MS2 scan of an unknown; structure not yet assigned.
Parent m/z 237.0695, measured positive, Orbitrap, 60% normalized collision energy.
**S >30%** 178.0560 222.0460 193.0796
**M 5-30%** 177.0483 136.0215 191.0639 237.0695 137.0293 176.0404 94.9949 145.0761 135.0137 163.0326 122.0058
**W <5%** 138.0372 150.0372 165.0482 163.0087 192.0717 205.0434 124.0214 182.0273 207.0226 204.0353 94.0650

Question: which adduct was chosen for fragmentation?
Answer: [M+H]+
Question: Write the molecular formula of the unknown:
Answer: C11H12N2O2S
Question: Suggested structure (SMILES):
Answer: CCc1nc(C)c2c(C)c(C(=O)O)sc2n1
